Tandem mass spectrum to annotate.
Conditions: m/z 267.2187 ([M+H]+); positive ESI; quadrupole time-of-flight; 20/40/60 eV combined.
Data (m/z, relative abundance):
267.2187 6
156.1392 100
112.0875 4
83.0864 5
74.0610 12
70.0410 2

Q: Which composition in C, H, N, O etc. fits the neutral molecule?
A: C14H26N4O
Q: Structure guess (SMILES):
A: CC(C)n1ncnc1CN(CCO)C1CCCCC1
